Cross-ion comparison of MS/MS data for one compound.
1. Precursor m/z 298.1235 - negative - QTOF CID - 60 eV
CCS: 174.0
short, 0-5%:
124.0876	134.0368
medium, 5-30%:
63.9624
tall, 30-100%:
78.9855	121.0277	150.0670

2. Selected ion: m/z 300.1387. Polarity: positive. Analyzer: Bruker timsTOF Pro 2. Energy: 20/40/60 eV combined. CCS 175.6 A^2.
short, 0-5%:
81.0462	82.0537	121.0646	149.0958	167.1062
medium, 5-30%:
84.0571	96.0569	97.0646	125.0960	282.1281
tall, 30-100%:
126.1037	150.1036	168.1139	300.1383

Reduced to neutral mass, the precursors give 299.1308 from 298.1235 as [M-H]-, 299.1314 from 300.1387 as [M+H]+.
formula	C13H21N3O3S
fragments	from the [M-H]- precursor, 150.0670 C7H8N3O-, 134.0368 C6H4N3O-, 78.9855 CH3O2S-, 63.9624 O2S-
smiles	CCCc1cc(NC(=O)CS(=O)(=O)C2CCCC2)n[nH]1
